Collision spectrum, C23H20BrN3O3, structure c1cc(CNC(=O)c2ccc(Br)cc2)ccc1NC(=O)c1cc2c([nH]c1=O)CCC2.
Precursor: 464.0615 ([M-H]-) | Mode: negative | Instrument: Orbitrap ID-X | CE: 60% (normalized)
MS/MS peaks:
m (5-30%): 89.0238 / 134.0608 [C8H8NO-] / 253.0970 [C15H13N2O2-] | s (30-100%): 41.9981 [CNO-] / 197.9552 [C7H5BrNO-]
